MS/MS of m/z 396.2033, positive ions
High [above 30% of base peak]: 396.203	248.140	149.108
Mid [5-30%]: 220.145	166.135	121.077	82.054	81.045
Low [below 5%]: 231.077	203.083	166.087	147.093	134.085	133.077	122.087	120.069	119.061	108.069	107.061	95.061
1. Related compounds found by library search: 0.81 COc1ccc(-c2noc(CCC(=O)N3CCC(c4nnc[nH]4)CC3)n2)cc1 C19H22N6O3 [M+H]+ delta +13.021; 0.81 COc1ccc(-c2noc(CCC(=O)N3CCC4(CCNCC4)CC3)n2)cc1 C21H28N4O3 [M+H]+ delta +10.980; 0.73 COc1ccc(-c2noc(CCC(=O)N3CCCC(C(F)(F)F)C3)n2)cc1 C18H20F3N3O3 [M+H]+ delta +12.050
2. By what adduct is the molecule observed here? [M+H]+
3. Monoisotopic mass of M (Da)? 395.1957
4. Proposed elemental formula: C21H25N5O3
5. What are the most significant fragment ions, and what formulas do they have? 248.140 C13H18N3O2+; 220.145 C12H18N3O+; 149.108 C9H13N2+
6. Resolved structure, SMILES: COc1ccc(-c2noc(CCC(=O)N3CCC(Cc4ncc[nH]4)CC3)n2)cc1
7. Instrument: Bruker timsTOF Pro 2
8. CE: 20/40/60 eV combined
9. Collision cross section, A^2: 191.1
